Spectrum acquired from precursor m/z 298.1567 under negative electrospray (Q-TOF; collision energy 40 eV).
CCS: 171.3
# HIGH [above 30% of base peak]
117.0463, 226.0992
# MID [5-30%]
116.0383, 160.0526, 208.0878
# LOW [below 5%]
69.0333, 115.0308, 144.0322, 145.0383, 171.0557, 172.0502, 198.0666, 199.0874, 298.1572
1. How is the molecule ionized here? [M-H]-
2. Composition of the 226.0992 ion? C13H12N3O-
3. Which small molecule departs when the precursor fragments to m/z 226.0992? C4H8O
4. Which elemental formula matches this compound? C17H21N3O2
5. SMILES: O=C(c1cccc2[nH]cnc12)N1CCCC(OCC2CC2)C1
